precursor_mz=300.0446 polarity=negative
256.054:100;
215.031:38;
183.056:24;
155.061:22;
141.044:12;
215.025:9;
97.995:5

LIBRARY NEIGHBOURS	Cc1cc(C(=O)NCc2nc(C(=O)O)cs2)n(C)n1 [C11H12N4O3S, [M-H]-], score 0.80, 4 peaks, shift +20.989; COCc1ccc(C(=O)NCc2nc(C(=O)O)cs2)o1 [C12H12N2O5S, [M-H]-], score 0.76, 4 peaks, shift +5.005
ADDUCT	[M-H]-
CANDIDATE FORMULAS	C12H13F2N3S2 (-0.1 ppm), C14H11N3O3S (-0.8 ppm), C8H12N7O2PS (+2.6 ppm), C11H12FN3O4S (-4.6 ppm), C9H6F3N7O2 (-5.4 ppm); 53 CHNOPSFCl formulas within 10 ppm
FORMULA	C14H11N3O3S
FRAGMENTS	256.054 C13H10N3OS-, 155.061 C10H7N2-, 141.044 C9H5N2-
SMILES	O=C(NCc1nc(C(=O)O)cs1)c1cc2ccccn2c1
INSTRUMENT	Bruker timsTOF Pro 2
COLLISION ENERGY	stepped 20/40 eV
CCS	169.6
